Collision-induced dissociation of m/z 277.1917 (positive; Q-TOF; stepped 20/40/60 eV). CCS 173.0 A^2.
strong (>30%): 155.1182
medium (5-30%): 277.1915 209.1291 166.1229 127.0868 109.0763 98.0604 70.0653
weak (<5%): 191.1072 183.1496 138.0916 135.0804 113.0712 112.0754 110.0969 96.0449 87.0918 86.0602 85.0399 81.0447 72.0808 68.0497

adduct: [M+H]+
neutral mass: 276.1838
precursor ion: C16H25N2O2+
fragments: 155.1182 C8H15N2O+, 127.0868 C6H11N2O+, 109.0763 C6H9N2+, 98.0604 C5H8NO+, 70.0653 C4H8N+
diagnostic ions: 70.0653 = pyrrolinium (proline/pyrrolidine immonium)
formula: C16H24N2O2
rdbe: 6
groups: amide; primary amine; benzene ring; pyrrolidine
smiles: Cc1ccc(OCCCC(=O)N2CCC(N)C2)cc1C
name: 1-(3-aminopyrrolidin-1-yl)-4-(3,4-dimethylphenoxy)butan-1-one
